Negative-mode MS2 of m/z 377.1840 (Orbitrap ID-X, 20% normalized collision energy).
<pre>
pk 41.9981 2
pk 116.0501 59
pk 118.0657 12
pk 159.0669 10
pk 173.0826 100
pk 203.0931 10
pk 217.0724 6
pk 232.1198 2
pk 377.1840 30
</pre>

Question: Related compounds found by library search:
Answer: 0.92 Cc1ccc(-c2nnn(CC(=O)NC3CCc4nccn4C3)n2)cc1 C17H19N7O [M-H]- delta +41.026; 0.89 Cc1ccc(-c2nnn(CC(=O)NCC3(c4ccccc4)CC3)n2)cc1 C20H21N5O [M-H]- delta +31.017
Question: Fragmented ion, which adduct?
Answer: [M-H]-
Question: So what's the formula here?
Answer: C19H22N8O
Question: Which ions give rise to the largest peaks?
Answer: 203.0931 C10H11N4O-, 173.0826 C9H9N4-, 159.0669 C8H7N4-
Question: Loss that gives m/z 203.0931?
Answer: C9H10N4
Question: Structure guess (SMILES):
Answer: c1cnnc(N2CCCC(NC(=O)Cn3nnc(-c4ccc(C)cc4)n3)C2)c1
